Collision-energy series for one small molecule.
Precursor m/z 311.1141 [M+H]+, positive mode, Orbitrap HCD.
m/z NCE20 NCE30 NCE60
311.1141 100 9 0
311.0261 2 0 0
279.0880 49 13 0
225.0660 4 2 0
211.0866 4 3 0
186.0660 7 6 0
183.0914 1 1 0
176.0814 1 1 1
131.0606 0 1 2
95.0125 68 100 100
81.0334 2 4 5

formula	C16H14N4O3
smiles	n1oc(-c2ccco2)nc1Cn1c(COC)nc2ccccc21
